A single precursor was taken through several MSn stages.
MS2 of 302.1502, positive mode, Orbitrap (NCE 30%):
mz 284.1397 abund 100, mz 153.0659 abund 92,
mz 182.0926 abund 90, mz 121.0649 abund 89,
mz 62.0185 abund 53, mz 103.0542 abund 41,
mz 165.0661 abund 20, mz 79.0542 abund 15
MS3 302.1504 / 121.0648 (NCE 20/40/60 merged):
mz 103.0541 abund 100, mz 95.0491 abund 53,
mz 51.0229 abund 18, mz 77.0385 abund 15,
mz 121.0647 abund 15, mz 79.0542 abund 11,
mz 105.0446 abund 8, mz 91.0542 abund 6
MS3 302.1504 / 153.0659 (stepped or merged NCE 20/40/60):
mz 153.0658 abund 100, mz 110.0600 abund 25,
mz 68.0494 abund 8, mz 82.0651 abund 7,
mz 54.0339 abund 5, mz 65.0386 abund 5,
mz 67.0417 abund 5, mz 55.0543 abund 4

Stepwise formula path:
C16H20N3O3+, minus C8H11N3O2 gives C8H9O+
C16H20N3O3+, minus C9H11NO gives C7H9N2O2+
{"adduct": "[M+H]+", "formula": "C16H19N3O3", "smiles": "O=c1cc(C2CCN(CC(O)c3ccccc3)C2)[nH]c(=O)[nH]1"}
